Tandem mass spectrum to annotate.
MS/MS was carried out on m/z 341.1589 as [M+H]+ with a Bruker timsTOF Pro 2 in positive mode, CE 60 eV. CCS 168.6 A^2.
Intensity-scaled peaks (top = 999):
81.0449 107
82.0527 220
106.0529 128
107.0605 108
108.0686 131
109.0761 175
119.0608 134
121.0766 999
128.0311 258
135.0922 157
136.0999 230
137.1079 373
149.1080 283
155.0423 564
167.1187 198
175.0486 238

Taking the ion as [M+H]+, the neutral mass is 341.1589 - 1.0073 = 340.1516 Da.
Mass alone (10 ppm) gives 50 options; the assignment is C16H19F3N4O, error +1.6 ppm, RDBE 8.
Key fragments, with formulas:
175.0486 C7H6F3N2+, loss of C9H14N2O
137.1079 C8H13N2+, loss of C8H7F3N2O
136.0999 C8H12N2+, loss of C8H8F3N2O
128.0311 C6H4F2N+, loss of C10H16FN3O
82.0527 C4H6N2+, loss of C12H14F3N2O
Fragments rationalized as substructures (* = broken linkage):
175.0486 *CNc1cccc(C(F)(F)F)n1
82.0527 *Cn1ccnc1*
Output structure CCn1ccnc1C1OCCC1CNc1cccc(C(F)(F)F)n1, formula C16H19F3N4O.
The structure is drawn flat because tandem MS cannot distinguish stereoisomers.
